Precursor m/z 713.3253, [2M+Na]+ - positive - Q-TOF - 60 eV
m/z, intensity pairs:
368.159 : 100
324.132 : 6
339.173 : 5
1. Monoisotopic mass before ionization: 345.1689
2. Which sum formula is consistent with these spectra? C18H23N3O4
3. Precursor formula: C36H46N6NaO8+
4. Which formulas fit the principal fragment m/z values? 324.132 C16H19N3NaO3+
5. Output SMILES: COc1ccc(C2(C(=O)NCc3cn(C)nc3OC)CC(O)C2)cc1
